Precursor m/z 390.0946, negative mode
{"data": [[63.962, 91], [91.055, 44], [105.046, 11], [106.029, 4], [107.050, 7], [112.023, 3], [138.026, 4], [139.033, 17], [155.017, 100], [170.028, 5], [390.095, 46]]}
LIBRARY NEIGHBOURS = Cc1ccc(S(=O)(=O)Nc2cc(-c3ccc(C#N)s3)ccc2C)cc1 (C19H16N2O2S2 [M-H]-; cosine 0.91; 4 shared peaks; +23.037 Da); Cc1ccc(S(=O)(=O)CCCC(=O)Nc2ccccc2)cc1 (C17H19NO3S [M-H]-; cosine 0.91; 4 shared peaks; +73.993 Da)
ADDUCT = [M-H]-
CANDIDATE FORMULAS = C17H23ClFNO4S (-0.4 ppm), C18H21N3O3S2 (-1.4 ppm), C11H23Cl2N5O6 (-1.7 ppm), C20H22ClNO3S (+2.5 ppm); 72 CHNOPSFCl formulas within 5 ppm
FORMULA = C18H21N3O3S2
SMILES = Cc1ccc(S(=O)(=O)N2CCCC2C(=O)Nc2nc3c(s2)CCC3)cc1
INSTRUMENT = Orbitrap ID-X, MSn scans merged into one pseudo-MS2
COLLISION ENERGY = NCE 20/40/45/60 merged
